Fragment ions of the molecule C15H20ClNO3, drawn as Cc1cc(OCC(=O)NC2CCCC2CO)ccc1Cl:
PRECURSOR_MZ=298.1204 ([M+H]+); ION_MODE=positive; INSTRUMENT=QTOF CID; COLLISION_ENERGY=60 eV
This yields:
HIGH, > 30 %: 125.0160 [C7H6Cl+] | MID, 5–30 %: 89.0390 [C7H5+],91.0546 [C7H7+],99.0001 [C5H4Cl+],79.0546 [C6H7+],81.0703 [C6H9+],77.0388 [C6H5+] | LOW, ≤ 5 %: 82.0654 [C5H8N+],107.0495 [C7H7O+],127.0318 [C7H8Cl+],153.0223,155.0269 [C8H8ClO+],96.0811 [C6H10N+],143.0271 [C7H8ClO+]
CCS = 173.0
